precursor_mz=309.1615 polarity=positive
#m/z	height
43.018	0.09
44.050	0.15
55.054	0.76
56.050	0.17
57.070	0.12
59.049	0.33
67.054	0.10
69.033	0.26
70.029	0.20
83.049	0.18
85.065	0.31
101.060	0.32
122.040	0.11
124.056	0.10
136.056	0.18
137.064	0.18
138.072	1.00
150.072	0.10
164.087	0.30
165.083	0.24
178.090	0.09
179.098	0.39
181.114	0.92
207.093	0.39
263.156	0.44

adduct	[M+H]+
candidate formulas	C13H22F2N2O4 (-1.8 ppm), C16H21FN2O3 (+2.0 ppm), C11H22ClFN6O (+4.7 ppm); 12 CHNOPSFCl formulas within 5 ppm
formula	C16H21FN2O3
fragments	263.156 C15H20FN2O+; 207.093 C11H12FN2O+; 181.114 C10H14FN2+; 138.072 C8H9FN+; 55.054 C4H7+
instrument	Orbitrap ID-X
collision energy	NCE 60
